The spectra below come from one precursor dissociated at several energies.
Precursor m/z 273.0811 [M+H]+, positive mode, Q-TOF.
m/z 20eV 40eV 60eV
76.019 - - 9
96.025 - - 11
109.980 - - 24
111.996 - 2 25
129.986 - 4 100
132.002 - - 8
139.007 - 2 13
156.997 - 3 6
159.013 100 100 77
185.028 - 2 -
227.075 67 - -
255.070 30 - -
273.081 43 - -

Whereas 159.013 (C6H5ClFN2+) is the most intense fragment under gentle conditions, 129.986 (C5H2ClFN+) prevails under harsh ones.
Question: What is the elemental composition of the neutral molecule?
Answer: C12H14ClFN2O2
Question: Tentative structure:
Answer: CC1(C(=O)O)CCN(c2ncc(Cl)cc2F)CC1
